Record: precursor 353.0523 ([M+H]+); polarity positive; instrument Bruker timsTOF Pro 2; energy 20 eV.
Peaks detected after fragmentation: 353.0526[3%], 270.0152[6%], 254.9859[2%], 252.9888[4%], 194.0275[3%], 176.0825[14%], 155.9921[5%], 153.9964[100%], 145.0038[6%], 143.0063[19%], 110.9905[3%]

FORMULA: C16H14ClFN2O2S
FRAGMENTS: 270.0152 C12H10ClFNOS+; 153.9964 C6H4NO2S+; 143.0063 C7H5ClF+
GROUPS: amide; benzene ring; thiophene; aryl fluoride; aryl chloride
SMILES: NC(=O)c1ccc(C(=O)N(Cc2c(F)cccc2Cl)C2CC2)s1
